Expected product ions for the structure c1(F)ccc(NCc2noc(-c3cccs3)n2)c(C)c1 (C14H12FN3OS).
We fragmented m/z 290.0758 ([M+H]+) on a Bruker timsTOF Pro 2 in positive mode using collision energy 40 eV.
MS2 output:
- LARGE (>30%): 110.9902
- MEDIUM (5-30%): 112.9859, 136.0560, 163.0669, 164.0625
- SMALL (<5%): 82.9951, 109.0449, 148.0433
